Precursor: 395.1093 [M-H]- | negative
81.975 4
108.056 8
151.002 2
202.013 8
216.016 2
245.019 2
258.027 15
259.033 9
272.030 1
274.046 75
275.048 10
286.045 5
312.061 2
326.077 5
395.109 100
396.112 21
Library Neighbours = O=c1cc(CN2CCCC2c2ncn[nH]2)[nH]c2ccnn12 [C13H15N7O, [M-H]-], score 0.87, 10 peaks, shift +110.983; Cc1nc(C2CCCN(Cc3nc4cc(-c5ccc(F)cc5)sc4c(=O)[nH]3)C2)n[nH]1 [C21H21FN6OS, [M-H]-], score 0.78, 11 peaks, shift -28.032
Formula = C19H17FN6OS
Smiles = O=c1[nH]c(CN2CCCC2c2ncn[nH]2)nc2cc(-c3ccc(F)cc3)sc12
Instrument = Bruker timsTOF Pro 2
Collision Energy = stepped 20/40/60 eV
Ccs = 196.3
